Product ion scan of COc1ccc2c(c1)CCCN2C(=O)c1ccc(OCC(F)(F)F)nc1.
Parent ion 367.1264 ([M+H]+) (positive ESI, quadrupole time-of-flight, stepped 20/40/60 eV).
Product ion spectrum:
93.0211 14 C5H3NO+
136.0373 6
148.0763 16
162.0921 11
163.0996 14 C10H13NO+
176.0323 13 C7H5F3NO+
204.0275 82 C8H5F3NO2+
367.1272 100 C18H18F3N2O3+
